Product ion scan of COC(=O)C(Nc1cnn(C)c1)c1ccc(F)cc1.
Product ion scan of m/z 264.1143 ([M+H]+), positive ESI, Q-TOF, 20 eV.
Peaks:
Strong [above 30% of base peak] | 139.0558 / 167.0507 / 204.0937 / 264.1152
Medium [5-30%] | 97.0639 / 190.0786
